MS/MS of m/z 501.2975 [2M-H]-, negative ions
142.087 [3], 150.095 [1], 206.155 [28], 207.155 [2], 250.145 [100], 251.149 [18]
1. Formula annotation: C14H21NO3
2. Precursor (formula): C28H41N2O6-
3. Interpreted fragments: 250.145 C14H20NO3-; 206.155 C13H20NO-
4. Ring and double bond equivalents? 5
5. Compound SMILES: CC1CCC(C(=O)O)CN1C(=O)C1CC=CCC1
6. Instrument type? Bruker timsTOF Pro 2
7. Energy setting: stepped 20/40/60 eV
8. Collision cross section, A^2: 225.2
